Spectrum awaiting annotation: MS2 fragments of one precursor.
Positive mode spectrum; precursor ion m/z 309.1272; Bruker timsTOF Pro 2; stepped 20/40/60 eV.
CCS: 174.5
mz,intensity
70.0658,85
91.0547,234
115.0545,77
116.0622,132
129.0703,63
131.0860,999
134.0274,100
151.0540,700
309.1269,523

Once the [M+H]+ adduct is accounted for, M = 309.1272 - 1.0073 = 308.1199 Da.
42 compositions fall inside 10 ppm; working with C15H20N2O3S (+1.5 ppm; RDBE 7).
Taking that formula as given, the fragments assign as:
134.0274 C4H8NO2S+, loss of C11H13NO
131.0860 C10H11+, loss of C5H10N2O3S
129.0703 C10H9+, loss of C5H12N2O3S
116.0622 C9H8+, loss of C6H13N2O3S
115.0545 C9H7+, loss of C6H14N2O3S
91.0547 C7H7+, loss of C8H14N2O3S; benzyl/tropylium
70.0658 C4H8N+, loss of C11H13NO3S; pyrrolinium (proline/pyrrolidine immonium)
These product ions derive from NS(=O)(=O)C1CCN(C(=O)Cc2ccc3c(c2)CCC3)C1, molecular formula C15H20N2O3S.
